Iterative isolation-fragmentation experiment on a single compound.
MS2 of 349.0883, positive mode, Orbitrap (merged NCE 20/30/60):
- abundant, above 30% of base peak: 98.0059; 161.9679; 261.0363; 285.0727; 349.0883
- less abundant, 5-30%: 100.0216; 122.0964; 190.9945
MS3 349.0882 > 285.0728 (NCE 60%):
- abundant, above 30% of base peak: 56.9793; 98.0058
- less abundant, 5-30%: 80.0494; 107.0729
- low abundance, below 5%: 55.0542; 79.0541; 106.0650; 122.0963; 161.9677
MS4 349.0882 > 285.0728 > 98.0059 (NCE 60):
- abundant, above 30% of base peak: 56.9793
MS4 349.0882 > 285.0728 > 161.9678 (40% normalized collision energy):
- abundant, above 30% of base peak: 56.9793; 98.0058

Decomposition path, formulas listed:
C13H21N2O5S2+ -(CH4O3)-> C12H17N2O2S2+ -(C8H13NO2S)-> C4H4NS+
C13H21N2O5S2+ -(CH4O3)-> C12H17N2O2S2+ -(C8H13N)-> C4H4NO2S2+
{"adduct": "[M+H]+", "formula": "C13H20N2O5S2", "smiles": "Cc1ncc(S(=O)(=O)N2CCC(O)(C(C)(C)C(=O)O)CC2)s1"}
